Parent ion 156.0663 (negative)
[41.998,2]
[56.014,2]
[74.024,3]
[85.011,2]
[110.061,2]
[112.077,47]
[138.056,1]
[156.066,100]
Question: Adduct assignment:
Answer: [M-H]-
Question: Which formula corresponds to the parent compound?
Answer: C7H11NO3
Question: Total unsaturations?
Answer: 3
Question: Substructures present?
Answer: carboxylic acid, amide
Question: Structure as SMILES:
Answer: CC1CC1C(=O)NCC(=O)O
Question: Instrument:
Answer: Orbitrap ID-X
Question: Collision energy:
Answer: stepped or merged NCE 20/30/60
